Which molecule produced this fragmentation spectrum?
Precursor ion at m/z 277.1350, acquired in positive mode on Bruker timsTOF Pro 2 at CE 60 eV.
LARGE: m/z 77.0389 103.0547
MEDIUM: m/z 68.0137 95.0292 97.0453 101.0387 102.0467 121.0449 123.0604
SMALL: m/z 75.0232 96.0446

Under [M+H]+, neutral M equals 277.1350 - 1.0073 = 276.1277 Da.
18 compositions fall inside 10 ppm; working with C15H17FN2O2 (+1.1 ppm; RDBE 8).
Main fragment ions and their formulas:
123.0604 C8H8F+, loss of C7H10N2O2
121.0449 C8H6F+, loss of C7H12N2O2
103.0547 C8H7+, loss of C7H11FN2O2
102.0467 C8H6+, loss of C7H12FN2O2
101.0387 C8H5+, loss of C7H13FN2O2
97.0453 C6H6F+, loss of C9H12N2O2
95.0292 C6H4F+, loss of C9H14N2O2
77.0389 C6H5+, loss of C9H13FN2O2; phenyl
75.0232 C6H3+, loss of C9H15FN2O2
Matched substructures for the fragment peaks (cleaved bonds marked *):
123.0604 *C(C)c1cccc(F)c1
121.0449 *C(C)c1cccc(F)c1
103.0547 *c1cccc(C(*)C)c1
102.0467 *c1cccc(C(*)C)c1
Structure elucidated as CCc1noc(C)c1C(=O)NC(C)c1cccc(F)c1; its formula is C15H17FN2O2.
